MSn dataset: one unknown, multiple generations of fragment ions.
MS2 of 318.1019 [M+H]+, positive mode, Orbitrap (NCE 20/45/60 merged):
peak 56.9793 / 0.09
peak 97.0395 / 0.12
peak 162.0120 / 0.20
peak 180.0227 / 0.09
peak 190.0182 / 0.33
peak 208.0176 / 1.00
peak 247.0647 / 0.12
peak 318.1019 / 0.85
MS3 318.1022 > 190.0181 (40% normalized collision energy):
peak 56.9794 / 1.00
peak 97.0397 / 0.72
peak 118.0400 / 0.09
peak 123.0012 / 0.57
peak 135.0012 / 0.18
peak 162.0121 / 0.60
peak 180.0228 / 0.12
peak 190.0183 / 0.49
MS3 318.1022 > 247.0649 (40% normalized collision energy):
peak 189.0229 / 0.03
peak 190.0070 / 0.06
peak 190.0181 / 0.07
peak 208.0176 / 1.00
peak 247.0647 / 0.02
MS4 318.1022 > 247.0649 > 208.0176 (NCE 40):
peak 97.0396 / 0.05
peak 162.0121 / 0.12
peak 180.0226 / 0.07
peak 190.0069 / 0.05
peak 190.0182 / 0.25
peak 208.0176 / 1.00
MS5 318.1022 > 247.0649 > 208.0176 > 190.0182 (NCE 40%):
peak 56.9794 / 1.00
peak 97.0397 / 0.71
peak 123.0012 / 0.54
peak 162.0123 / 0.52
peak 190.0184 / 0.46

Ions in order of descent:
C14H16N5O2S+ -(C3H5NO)-> C11H11N4OS+
1. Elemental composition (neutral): C14H15N5O2S
2. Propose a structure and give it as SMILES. CC1CN(C(=O)c2csc(-c3ncccn3)n2)CC(=O)N1C
